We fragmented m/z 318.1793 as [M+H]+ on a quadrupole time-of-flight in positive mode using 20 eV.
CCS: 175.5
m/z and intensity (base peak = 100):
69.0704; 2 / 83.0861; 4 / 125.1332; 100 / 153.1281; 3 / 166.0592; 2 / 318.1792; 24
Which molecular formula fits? C15H22F3N3O
Putative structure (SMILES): CC1CCC(C)(C(=O)NCc2nc(C(F)(F)F)c[nH]2)C1(C)C
